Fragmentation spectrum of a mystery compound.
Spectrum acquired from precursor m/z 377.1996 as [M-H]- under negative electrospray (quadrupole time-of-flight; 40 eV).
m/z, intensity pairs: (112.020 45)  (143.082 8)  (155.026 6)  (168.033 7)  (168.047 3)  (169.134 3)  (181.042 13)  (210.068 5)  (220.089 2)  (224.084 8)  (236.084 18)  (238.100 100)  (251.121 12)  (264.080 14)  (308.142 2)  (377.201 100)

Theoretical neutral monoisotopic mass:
378.2067
Any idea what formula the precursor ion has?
C19H26FN4O3-
Can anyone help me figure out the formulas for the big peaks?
264.080 C12H11FN3O3-, 238.100 C11H13FN3O2-, 236.084 C11H11FN3O2-, 224.084 C10H11FN3O2-, 181.042 C8H6FN2O2-, 155.026 C6H4FN2O2-, 112.020 C5H3FNO-
Fragment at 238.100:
C11H13FN3O2-
Lost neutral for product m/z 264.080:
C7H15N
Suggest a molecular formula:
C19H27FN4O3
Rings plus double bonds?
8
Present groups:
amide; tertiary amine; pyridine; piperazine; aryl fluoride
Structure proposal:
CC1CCC(NC(=O)CN2CCN(C(=O)c3cc(F)c[nH]c3=O)CC2)CC1
